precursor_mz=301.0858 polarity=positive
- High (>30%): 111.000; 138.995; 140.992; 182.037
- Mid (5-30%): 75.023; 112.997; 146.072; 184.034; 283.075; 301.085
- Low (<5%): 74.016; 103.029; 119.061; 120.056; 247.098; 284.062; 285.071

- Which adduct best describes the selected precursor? [M+H]+
- So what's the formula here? C15H13ClN4O
- Neutral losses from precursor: H2O (water) to 283.075
- Assigned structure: N#Cc1ccc(NCCNC(=O)c2ccccc2Cl)nc1
- Which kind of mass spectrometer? Bruker timsTOF Pro 2
- CE: stepped 20/40/60 eV
- Collision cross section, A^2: 172.3
